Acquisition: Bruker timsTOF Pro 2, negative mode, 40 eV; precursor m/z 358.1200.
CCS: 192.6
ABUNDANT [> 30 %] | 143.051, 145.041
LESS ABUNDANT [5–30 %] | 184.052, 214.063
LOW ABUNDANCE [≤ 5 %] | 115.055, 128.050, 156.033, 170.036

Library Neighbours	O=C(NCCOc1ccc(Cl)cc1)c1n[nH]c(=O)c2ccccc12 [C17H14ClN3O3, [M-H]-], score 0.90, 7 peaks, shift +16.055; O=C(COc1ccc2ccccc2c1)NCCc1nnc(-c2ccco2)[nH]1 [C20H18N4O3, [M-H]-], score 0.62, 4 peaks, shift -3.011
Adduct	[M-H]-
Formula	C21H17N3O3
Smiles	O=C(NCCOc1ccc2ccccc2c1)c1n[nH]c(=O)c2ccccc12
Name	N-[2-(naphthalen-2-yloxy)ethyl]-4-oxo-3,4-dihydrophthalazine-1-carboxamide
